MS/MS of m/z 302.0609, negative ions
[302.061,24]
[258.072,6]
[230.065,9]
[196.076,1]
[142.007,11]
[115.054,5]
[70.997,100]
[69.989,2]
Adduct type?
[M-H]-
Assigned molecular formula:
C14H13N3O3S
Assign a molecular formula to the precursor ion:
C14H12N3O3S-
Which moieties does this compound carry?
carboxylic acid, amide, benzene ring
Candidate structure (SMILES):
O=C(NC1CC(C(=O)O)c2ccccc21)c1snnc1C
Instrument:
Bruker timsTOF Pro 2
Energy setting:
20/40/60 eV combined
CCS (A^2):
236.5
